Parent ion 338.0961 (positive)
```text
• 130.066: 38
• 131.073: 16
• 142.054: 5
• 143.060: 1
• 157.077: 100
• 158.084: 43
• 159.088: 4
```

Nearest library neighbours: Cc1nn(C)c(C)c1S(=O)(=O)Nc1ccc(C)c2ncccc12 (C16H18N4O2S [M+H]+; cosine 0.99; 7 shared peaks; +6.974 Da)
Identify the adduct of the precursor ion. [M+H]+
exact_mass_neutral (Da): 337.0885
MolecularFormula: C18H15N3O2S
From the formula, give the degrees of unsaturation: 13
What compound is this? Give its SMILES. Cc1ccc(NS(=O)(=O)c2ccc(CC#N)cc2)c2cccnc12
MS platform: Bruker timsTOF Pro 2
Energy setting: 60 eV
CCS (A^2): 174.4
